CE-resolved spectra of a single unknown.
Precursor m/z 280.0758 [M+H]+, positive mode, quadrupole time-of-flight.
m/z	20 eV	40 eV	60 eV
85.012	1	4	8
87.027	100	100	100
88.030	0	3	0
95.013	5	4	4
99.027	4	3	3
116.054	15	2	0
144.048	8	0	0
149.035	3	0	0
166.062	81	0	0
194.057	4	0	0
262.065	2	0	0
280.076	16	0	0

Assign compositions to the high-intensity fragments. 166.062 C7H8N3O2+; 116.054 C5H10NS+; 87.027 C4H7S+. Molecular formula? C12H13N3O3S. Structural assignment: O=C(NCc1noc(-c2ccco2)n1)C1CCCS1.
